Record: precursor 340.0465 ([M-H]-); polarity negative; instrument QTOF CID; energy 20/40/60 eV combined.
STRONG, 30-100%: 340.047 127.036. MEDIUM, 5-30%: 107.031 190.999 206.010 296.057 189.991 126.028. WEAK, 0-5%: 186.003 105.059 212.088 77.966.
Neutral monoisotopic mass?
341.0533
Single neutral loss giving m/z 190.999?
C8H7NO2
Predicted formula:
C15H13F2NO4S
How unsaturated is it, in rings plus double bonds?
9
Structure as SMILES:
Cc1cc(S(=O)(=O)Nc2cccc(C(=O)O)c2C)c(F)cc1F
Best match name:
3-(2,4-difluoro-5-methylbenzenesulfonamido)-2-methylbenzoic acid
